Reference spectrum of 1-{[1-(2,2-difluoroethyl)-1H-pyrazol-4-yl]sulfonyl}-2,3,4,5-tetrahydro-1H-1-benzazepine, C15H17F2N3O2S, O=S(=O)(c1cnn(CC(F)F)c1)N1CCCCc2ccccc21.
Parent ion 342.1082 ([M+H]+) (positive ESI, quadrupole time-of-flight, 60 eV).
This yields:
[118.0656,999] / [132.0499,877] / [130.0659,873] / [131.0732,679] / [117.0581,491] /
[146.0976,486] / [81.0446,457] / [91.0549,361] / [113.0516,356] / [133.0573,292] /
[132.0818,283] / [93.0451,271] / [86.0402,264] / [128.0636,119] / [144.0812,112] /
[129.0703,71] / [127.0546,62] / [180.0146,56] / [77.0404,52] / [106.0658,42]
CCS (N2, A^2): 174.7
